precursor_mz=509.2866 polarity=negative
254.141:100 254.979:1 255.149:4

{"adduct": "[2M-H]-", "formula": "C13H21NO4", "fragments": "254.141 C13H20NO4-", "instrument": "Bruker timsTOF Pro 2", "collision_energy": "20 eV", "ccs": "226.1"}
